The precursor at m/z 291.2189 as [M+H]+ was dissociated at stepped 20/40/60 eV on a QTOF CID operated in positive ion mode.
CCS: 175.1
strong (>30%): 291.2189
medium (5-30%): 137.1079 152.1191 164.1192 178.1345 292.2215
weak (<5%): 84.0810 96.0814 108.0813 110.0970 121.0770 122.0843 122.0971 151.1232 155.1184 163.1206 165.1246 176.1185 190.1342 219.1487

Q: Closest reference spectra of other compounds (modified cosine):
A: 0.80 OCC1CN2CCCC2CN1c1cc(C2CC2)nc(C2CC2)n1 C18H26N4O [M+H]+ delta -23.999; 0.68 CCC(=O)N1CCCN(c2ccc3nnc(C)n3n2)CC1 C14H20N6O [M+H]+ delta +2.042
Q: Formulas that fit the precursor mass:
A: C14H31N2O2P (-2.4 ppm), C15H31ClN2O (-3.0 ppm), C16H26N4O (+3.3 ppm), C15H30O5 (+7.9 ppm); 8 CHNOPSFCl formulas within 10 ppm
Q: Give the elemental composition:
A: C16H26N4O
Q: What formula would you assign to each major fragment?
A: 219.1487 C13H19N2O+; 190.1342 C11H16N3+; 178.1345 C10H16N3+; 164.1192 C9H14N3+; 152.1191 C8H14N3+; 137.1079 C8H13N2+; 110.0970 C7H12N+; 96.0814 C6H10N+
Q: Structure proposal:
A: CCc1cc(N2CC3CCCN3CC2CO)nc(CC)n1
